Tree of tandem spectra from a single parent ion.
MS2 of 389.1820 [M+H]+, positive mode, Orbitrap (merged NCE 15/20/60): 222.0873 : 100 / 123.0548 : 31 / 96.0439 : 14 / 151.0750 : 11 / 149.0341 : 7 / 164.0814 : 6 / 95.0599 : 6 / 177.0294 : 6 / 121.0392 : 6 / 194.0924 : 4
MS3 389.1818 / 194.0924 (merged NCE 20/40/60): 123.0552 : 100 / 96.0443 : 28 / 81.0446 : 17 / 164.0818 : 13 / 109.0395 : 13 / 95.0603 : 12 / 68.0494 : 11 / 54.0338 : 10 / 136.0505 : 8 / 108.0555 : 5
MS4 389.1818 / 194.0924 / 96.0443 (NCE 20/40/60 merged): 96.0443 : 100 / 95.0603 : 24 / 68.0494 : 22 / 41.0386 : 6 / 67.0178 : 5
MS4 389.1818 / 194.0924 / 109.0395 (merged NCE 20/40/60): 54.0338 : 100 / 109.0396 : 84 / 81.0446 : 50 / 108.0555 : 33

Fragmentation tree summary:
C19H25N4O5+, minus C10H13NO3 gives C9H12N3O2+, minus C4H6N2O gives C5H6NO+
C19H25N4O5+, minus C10H13NO3 gives C9H12N3O2+, minus C4H7NO gives C5H5N2O+
{"formula": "C19H24N4O5", "smiles": "CCNC(=O)Nc1ccc(OCC(=O)NCc2cc(OC)cc(OC)c2)nc1", "name": "N-[(3,5-DIMETHOXYPHENYL)METHYL]-2-({5-[(ETHYLCARBAMOYL)AMINO]PYRIDIN-2-YL}OXY)ACETAMIDE"}
